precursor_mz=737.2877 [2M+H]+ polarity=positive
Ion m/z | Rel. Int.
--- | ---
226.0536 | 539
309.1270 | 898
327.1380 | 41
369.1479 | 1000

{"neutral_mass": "368.1406", "formula": "C17H24N2O5S", "precursor_ion": "C34H49N4O10S2+", "fragments": "369.1479 C17H25N2O5S+, 309.1270 C15H21N2O3S+, 226.0536 C10H12NO3S+", "rdbe": "7", "groups": "ester, amide, sulfonamide, benzene ring, piperidine", "smiles": "CNS(=O)(=O)c1cc(C(=O)N2CCC(OC(C)=O)CC2)cc(C)c1C", "instrument": "Bruker timsTOF Pro 2", "collision_energy": "40 eV", "ccs": "266.1"}
